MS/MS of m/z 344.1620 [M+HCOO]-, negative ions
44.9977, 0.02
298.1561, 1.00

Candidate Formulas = C17H21N3O2 (+1.4 ppm), C15H26NO3P (-4.1 ppm), C12H22ClN7 (+4.3 ppm); 12 CHNOPSFCl formulas within 5 ppm
Formula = C17H21N3O2
Smiles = O=C(Nc1cc(C2CC2)[nH]n1)C(C)Cc1ccc(OC)cc1
Instrument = Orbitrap ID-X
Collision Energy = 20% (normalized)
